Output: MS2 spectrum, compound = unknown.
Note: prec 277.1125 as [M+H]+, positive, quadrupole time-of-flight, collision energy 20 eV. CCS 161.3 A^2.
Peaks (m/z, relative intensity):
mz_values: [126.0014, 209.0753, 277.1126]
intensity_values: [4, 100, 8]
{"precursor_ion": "C13H17N4OS+", "formula": "C13H16N4OS", "rdbe": "8", "name": "4-methyl-5-{2-[(1H-pyrazol-1-yl)methyl]pyrrolidine-1-carbonyl}-1,3-thiazole", "smiles": "C(=O)(c1scnc1C)N1CCCC1Cn1cccn1"}
